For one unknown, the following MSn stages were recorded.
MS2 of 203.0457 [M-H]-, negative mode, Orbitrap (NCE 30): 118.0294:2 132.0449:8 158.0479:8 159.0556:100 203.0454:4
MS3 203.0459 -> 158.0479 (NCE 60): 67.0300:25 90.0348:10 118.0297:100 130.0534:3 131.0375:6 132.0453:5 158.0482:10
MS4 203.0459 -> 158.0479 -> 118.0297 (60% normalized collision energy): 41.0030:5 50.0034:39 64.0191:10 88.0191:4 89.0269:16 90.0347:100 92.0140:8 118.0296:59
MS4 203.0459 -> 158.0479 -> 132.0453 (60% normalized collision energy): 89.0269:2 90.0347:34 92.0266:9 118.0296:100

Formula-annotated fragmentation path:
C10H7N2O3- -(CHO2)-> C9H6N2O- -(C2H2N)-> C7H4NO-
C10H7N2O3- -(CHO2)-> C9H6N2O- -(CN)-> C8H6NO-
Q: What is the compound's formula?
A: C10H8N2O3
Q: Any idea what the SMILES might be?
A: O=C(O)c1cc(-n2ccnc2)ccc1O
